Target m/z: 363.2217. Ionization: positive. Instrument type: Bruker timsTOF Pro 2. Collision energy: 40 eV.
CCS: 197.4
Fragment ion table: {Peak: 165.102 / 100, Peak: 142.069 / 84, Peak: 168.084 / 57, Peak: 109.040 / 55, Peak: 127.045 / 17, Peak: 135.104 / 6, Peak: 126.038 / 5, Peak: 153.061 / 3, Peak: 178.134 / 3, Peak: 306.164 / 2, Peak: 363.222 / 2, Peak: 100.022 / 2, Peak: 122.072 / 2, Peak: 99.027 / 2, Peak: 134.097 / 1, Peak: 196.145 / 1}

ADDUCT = [M+H]+
NEUTRAL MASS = 362.2140
PRECURSOR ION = C19H31N4OS+
FORMULA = C19H30N4OS
SMILES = CCC(C)n1nc(C(=O)N(C)C(C)c2sc(C(C)C)nc2C)cc1C
